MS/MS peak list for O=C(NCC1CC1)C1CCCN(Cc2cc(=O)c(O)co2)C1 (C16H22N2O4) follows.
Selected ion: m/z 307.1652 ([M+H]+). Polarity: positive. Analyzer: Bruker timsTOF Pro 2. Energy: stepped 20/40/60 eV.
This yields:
30-100% | 125.024; 208.098; 307.166
5-30% | 84.081; 97.029; 168.066; 236.092
0-5% | 112.076; 183.150; 195.150; 235.108; 289.155
